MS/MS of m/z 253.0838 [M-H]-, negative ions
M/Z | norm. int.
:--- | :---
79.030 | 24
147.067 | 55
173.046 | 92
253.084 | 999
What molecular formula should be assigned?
C12H10N6O
What's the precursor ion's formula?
C12H9N6O-
What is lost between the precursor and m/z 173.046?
C4H4N2
Deduced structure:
Cc1nc2ccc(NC(=O)c3cncnc3)cn2n1
Which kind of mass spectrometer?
Orbitrap ID-X
Energy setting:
NCE 20%
